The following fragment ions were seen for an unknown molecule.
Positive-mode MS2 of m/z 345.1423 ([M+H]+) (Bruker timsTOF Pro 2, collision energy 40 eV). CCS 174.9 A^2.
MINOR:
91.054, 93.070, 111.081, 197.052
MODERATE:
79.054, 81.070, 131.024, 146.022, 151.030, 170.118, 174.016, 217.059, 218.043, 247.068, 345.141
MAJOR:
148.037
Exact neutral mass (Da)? 344.1348. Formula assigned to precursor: C16H20F3N2O3+. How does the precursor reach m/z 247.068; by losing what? C3H11FO2. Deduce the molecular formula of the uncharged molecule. C16H19F3N2O3. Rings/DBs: 7. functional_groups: amide; pyridine; trifluoromethyl. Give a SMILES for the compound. FC(F)(F)c1cnccc1C(=O)N1CCOCC2(CCOCC2)C1.
